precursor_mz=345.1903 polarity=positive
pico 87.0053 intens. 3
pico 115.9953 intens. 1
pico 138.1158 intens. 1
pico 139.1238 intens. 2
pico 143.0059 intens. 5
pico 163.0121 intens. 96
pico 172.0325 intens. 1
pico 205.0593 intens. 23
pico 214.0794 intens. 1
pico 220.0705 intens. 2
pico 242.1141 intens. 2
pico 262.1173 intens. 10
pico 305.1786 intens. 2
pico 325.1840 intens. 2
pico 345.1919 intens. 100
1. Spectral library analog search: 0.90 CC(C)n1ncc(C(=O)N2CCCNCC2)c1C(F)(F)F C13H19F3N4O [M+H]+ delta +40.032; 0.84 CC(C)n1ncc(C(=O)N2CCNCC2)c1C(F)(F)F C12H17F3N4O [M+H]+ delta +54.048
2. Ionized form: [M+H]+
3. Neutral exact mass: 344.1824
4. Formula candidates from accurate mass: C16H23F3N4O (+1.8 ppm), C16H26F2N4S (-4.7 ppm), C18H26F2O4 (+9.0 ppm); 44 CHNOPSFCl formulas within 10 ppm
5. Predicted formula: C16H23F3N4O
6. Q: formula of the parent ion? C16H24F3N4O+
7. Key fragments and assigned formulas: 262.1173 C11H15F3N3O+; 205.0593 C8H8F3N2O+; 163.0121 C5H2F3N2O+
8. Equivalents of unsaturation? 6
9. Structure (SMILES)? CC(C)n1ncc(C(=O)N2CCCN3CCCC3C2)c1C(F)(F)F
10. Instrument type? Bruker timsTOF Pro 2
11. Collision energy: stepped 20/40/60 eV
12. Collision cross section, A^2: 177.5
